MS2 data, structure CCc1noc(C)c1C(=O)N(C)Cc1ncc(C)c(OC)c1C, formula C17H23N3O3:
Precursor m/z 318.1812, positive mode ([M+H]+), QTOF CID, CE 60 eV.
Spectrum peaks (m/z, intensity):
68.0136   1000 | 77.0392   855 | 79.0552   44 | 91.0549   335 | 93.0704   467 | 94.0418   69 | 96.0452   205 | 103.0541   43 | 106.0651   32 | 118.0655   47 | 120.0811   390 | 150.0916   127
Collision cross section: 178.0
